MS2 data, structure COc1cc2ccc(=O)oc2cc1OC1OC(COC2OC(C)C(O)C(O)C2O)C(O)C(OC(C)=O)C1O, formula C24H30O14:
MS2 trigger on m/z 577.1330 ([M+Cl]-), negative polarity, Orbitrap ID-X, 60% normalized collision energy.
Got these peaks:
87.0085 (53, C3H3O3-), 148.0164 (8, C8H4O3-), 171.1392 (9), 176.0113 (100, C9H4O4-), 191.0348 (17, C10H7O4-), 199.1337 (4)
